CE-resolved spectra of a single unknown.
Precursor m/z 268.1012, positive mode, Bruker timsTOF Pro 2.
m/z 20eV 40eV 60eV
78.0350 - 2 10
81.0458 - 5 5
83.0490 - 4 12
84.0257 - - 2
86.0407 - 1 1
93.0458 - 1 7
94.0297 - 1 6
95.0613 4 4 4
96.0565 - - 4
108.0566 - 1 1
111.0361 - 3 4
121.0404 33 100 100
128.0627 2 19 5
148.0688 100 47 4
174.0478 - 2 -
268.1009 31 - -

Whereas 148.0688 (C5H8F2N3+) is the most intense fragment under gentle conditions, 121.0404 (C6H5N2O+) prevails under harsh ones.
1. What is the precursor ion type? [M+H]+
2. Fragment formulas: 148.0688 C5H8F2N3+, 121.0404 C6H5N2O+
3. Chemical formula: C11H11F2N5O
4. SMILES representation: O=C(Nc1cccnc1)Nc1ccn(CC(F)F)n1
5. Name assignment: 3-[1-(2,2-difluoroethyl)-1H-pyrazol-3-yl]-1-(pyridin-3-yl)urea
